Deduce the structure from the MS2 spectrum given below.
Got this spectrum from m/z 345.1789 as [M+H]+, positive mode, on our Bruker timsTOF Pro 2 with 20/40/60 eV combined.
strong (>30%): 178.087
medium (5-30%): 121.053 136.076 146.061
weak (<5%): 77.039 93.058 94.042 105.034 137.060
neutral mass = 344.1712
fragments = 178.087 C10H12NO2+, 121.053 C7H7NO+, 93.058 C6H7N+
diagnostic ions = 77.039 = phenyl
formula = C17H23F3N2O2
smiles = N(C(C)=O)c1cc(CNC2CCCC(C(F)(F)F)C2)ccc1OC
name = N-[2-methoxy-5-({[3-(trifluoromethyl)cyclohexyl]amino}methyl)phenyl]acetamide
